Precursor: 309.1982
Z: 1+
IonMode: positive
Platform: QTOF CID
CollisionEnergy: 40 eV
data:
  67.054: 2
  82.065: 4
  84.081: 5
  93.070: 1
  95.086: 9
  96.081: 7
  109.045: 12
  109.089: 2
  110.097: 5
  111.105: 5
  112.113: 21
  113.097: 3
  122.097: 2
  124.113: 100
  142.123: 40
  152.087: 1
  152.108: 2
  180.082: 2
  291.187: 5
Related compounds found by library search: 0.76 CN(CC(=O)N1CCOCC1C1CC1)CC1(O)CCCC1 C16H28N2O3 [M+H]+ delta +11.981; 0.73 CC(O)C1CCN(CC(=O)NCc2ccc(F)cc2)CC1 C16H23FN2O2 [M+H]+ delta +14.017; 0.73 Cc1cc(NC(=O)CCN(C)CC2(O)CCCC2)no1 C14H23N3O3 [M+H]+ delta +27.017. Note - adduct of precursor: [M+H]+. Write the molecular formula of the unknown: C17H25FN2O2. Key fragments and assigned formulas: 142.123 C8H16NO+; 124.113 C8H14N+; 112.113 C7H14N+; 111.105 C7H13N+; 110.097 C7H12N+; 109.045 C7H6F+; 96.081 C6H10N+; 95.086 C7H11+. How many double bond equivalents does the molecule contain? 6. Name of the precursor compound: N-[(2-fluorophenyl)methyl]-2-[2-(2-hydroxypropan-2-yl)pyrrolidin-1-yl]-N-methylacetamide. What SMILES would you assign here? CN(Cc1ccccc1F)C(=O)CN1CCCC1C(C)(C)O.
